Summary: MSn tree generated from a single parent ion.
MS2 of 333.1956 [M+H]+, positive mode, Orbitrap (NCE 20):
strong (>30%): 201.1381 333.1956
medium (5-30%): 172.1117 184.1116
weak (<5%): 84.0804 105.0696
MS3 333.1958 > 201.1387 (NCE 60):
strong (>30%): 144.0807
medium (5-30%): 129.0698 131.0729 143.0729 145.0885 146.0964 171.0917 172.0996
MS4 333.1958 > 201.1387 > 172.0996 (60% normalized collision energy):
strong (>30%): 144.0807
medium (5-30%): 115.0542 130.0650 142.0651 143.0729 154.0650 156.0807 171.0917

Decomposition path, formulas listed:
C22H25N2O+ -(C9H8O)-> C13H17N2+ -(C2H5)-> C11H12N2+
Question: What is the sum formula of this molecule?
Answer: C22H24N2O
Question: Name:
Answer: 1-(1-ETHYL-1,3,4,6-TETRAHYDRO-5H-AZEPINO[5,4,3-CD]INDOL-5-YL)-2-(2-METHYLPHENYL)-1-ETHANONE
Question: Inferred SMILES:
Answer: CCn1cc2c3c(cccc31)CN(C(=O)Cc1ccccc1C)CC2
